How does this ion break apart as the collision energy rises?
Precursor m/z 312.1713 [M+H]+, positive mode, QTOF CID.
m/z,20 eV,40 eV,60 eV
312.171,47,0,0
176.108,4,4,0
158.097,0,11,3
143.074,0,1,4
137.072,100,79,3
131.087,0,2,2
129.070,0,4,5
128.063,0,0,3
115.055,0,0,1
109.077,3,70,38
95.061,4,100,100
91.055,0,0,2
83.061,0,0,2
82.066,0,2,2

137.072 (C7H9N2O+) rules the low-energy spectrum, and 95.061 (C5H7N2+) rules the high-energy one.
1. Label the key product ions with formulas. 158.097 C11H12N+, 137.072 C7H9N2O+, 109.077 C6H9N2+, 95.061 C5H7N2+
2. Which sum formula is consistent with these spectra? C18H21N3O2
3. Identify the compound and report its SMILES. Cn1ccc(CCC(=O)N2CCC3(C2)OCc2ccccc23)n1
